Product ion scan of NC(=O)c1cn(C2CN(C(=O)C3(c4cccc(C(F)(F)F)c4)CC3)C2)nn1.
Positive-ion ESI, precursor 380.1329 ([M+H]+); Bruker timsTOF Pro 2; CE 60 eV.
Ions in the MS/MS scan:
115.055 [120]
116.063 [292]
145.045 [237]
159.044 [26]
164.040 [99]
164.046 [101]
165.051 [999]
185.059 [303]
CCS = 182.7
